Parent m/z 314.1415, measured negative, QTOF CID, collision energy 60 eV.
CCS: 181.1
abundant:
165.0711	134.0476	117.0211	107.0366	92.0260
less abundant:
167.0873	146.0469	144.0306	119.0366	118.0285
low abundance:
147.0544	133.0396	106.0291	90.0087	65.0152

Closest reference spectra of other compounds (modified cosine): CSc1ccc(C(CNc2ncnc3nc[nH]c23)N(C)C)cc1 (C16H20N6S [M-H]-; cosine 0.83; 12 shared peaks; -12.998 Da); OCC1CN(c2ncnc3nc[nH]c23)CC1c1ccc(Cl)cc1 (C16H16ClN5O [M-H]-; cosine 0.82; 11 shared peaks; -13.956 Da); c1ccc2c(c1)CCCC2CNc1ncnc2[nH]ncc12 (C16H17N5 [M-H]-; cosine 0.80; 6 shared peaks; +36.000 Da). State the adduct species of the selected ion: [M-H]-. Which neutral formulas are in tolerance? C19H17N5 (+1.2 ppm), C16H23F2NOS (+6.1 ppm), C15H23ClFN3O (-8.2 ppm); 34 CHNOPSFCl formulas within 10 ppm. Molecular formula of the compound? C19H17N5. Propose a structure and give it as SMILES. c12ncnc(NCC(c3ccccc3)c3ccccc3)c1[nH]cn2. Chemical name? N-(2,2-diphenylethyl)-7H-purin-6-amine.
